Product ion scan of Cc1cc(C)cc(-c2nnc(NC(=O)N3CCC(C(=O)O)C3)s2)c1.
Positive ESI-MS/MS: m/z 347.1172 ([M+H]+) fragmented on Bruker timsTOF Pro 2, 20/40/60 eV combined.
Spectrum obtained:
s (30-100%)	347.118 [C16H19N4O3S+],232.055 [C11H10N3OS+]
m (5-30%)	206.075 [C10H12N3S+],132.081,131.073,116.071 [C5H10NO2+],105.070 [C8H9+],98.061 [C5H8NO+]
w (0-5%)	164.053,142.051 [C6H8NO3+],117.064 [C4H9N2O2+],70.066 [C4H8N+]
